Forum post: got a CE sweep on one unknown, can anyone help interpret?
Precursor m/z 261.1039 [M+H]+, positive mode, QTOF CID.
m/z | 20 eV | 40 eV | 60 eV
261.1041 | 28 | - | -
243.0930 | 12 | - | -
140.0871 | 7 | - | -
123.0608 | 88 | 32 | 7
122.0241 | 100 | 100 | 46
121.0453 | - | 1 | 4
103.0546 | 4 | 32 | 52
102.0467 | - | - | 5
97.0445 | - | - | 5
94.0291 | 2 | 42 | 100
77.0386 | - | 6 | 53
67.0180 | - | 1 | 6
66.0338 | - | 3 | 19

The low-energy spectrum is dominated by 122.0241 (C6H4NO2+), the high-energy spectrum by 94.0291 (C5H4NO+).
Q: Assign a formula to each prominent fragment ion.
243.0930 C14H12FN2O+; 123.0608 C8H8F+; 122.0241 C6H4NO2+; 103.0546 C8H7+; 94.0291 C5H4NO+; 77.0386 C6H5+; 66.0338 C4H4N+
What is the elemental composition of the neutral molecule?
C14H13FN2O2
SMILES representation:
O=C(NCCc1ccc(F)cc1)c1cccnc1O
Which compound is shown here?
N-[2-(4-fluorophenyl)ethyl]-2-hydroxypyridine-3-carboxamide
